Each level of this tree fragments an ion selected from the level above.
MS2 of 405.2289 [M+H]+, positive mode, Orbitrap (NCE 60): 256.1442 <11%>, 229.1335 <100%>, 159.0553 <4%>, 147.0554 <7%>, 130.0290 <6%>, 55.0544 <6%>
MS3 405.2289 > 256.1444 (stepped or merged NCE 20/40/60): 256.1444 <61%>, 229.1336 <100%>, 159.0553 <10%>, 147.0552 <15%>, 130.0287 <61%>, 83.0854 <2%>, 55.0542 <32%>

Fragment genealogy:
C24H29N4O2+ -(C9H11NO)-> C15H18N3O+
- Assigned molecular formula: C24H28N4O2
- SMILES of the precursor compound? Cc1ccc(NC(=O)Cn2nc(N3CCCCCC3)c3ccccc3c2=O)c(C)c1
- So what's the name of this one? 2-[4-(AZEPAN-1-YL)-1-OXO-1,2-DIHYDROPHTHALAZIN-2-YL]-N-(2,4-DIMETHYLPHENYL)ACETAMIDE
